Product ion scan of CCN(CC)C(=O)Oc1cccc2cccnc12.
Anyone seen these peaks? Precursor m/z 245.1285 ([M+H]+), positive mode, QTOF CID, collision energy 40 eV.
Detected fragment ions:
>30% | 72.0457,100.0765,128.0504
5-30% | 172.0408
<5% | 101.0389
CCS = 152.6
